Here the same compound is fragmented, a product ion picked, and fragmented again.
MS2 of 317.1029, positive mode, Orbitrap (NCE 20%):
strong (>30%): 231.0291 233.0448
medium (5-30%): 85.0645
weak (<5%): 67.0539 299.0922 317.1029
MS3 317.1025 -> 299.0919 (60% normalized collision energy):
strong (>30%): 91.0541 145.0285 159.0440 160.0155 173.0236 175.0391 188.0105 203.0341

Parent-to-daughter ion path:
C17H17O6+ -(H2O)-> C17H15O5+
adduct: [M+H]+
formula: C17H16O6
class: Coumarins and derivatives / Furanocoumarins
np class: Shikimates and Phenylpropanoids / Coumarins / Furocoumarins
smiles: C=C(C)C(O)COc1c2ccoc2c(OC)c2oc(=O)ccc12
name: Apaensin
reported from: Angelica dahurica
